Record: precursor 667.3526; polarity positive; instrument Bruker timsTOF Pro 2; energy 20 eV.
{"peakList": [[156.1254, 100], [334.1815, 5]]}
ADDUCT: [2M+H]+
NEUTRAL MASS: 333.1720
FORMULA: C17H24ClN5
SMILES: CCCCn1nnnc1CNC1(c2ccc(Cl)cc2)CCCC1
